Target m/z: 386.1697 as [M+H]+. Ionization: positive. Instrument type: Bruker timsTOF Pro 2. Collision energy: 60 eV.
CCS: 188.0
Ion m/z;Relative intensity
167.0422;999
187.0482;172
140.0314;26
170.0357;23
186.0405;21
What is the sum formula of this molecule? C18H22F3N3O3
Unsaturation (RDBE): 8
Candidate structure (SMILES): O=C(NC(CO)C(O)C1CCCCC1)c1c(C(F)(F)F)nc2ccccn12
